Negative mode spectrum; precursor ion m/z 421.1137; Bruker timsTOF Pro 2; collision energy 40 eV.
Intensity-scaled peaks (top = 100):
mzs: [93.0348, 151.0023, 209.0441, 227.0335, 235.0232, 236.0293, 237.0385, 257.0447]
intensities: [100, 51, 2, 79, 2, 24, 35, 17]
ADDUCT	[M-H]-
FORMULA	C22H19FN4O2S
RDBE	15
SMILES	O=C(NCc1nnc2n1CCC2)c1sc2cccc(F)c2c1COc1ccccc1
